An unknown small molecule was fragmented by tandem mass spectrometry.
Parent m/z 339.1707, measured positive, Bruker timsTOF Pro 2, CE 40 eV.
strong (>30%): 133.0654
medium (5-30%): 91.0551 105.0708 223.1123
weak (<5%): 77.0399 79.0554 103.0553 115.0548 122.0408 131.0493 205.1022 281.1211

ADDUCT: [M+H]+
PRECURSOR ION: C20H23N2O3+
FRAGMENTS: 133.0654 C9H9O+; 115.0548 C9H7+; 105.0708 C8H9+; 91.0551 C7H7+
FORMULA: C20H22N2O3
RDBE: 11
SMILES: NC(=O)CCN(Cc1ccccc1)C(=O)C1OCCc2ccccc21
NAME: 3-[N-benzyl-1-(3,4-dihydro-1H-2-benzopyran-1-yl)formamido]propanamide
